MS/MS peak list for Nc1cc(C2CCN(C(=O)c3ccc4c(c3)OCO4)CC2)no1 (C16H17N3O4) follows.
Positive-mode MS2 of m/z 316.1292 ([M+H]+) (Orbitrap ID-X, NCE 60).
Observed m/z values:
{65.0383   7; 121.0281   7; 139.0388   6; 149.0232   100}
